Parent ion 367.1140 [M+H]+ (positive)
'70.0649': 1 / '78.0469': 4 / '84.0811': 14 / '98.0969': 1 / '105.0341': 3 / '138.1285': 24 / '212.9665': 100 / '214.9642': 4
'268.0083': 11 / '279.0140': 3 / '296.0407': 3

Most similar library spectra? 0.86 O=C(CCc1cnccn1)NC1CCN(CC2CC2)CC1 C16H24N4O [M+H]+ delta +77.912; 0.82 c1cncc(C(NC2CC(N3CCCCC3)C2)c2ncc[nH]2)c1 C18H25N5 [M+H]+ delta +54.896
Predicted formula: C16H23BrN4O
SMILES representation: CC1C(N2CCCC2)CCN1C(=O)c1[nH]nc(C2CC2)c1Br
Proposed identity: 1'-(4-bromo-3-cyclopropyl-1H-pyrazole-5-carbonyl)-2'-methyl-1,3'-bipyrrolidine
Instrument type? Bruker timsTOF Pro 2
Collision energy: 40 eV
